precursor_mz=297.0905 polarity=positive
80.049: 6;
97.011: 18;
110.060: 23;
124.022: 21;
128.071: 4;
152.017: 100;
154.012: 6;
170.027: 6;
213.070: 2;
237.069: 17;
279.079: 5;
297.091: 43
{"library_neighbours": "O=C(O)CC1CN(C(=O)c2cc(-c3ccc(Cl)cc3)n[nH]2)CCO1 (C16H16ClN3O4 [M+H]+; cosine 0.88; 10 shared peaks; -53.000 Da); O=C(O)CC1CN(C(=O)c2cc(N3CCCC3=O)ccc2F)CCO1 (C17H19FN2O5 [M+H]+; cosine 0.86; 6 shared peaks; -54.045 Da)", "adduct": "[M+H]+", "neutral_mass": "296.0831", "formula": "C13H16N2O4S", "neutral_losses": "H2O (water) to 279.079; C2H4O2 (acetic acid) to 237.069", "groups": "carboxylic acid; amide; morpholine; thiazole", "smiles": "O=C(O)CC1CN(C(=O)c2csc(C3CC3)n2)CCO1", "instrument": "Bruker timsTOF Pro 2", "collision_energy": "20/40/60 eV combined", "ccs": "164.7"}
